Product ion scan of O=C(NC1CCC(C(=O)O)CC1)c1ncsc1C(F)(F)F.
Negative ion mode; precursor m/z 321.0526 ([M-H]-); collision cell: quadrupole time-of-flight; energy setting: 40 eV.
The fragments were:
mz: [81.9759,88.0007,124.0772,124.9679,125.0599,151.9788,168.0668]
ab: [0.06,0.04,0.17,0.16,0.03,1.00,0.34]
CCS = 169.1
